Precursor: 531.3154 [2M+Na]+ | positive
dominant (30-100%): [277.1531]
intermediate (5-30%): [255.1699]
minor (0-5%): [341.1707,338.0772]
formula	C13H22N2O3
instrument	Bruker timsTOF Pro 2
collision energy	20 eV
ccs	239.0
